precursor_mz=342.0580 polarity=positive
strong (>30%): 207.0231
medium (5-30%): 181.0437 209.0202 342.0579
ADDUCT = [M+H]+
FORMULA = C13H15N3O4S2
NAME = 1-(1,1-dioxo-1lambda6-thiolan-3-yl)-3-(6-methoxy-1,3-benzothiazol-2-yl)urea
SMILES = COc1ccc2nc(NC(=O)NC3CCS(=O)(=O)C3)sc2c1
INSTRUMENT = Bruker timsTOF Pro 2
COLLISION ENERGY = 20 eV
CCS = 177.2
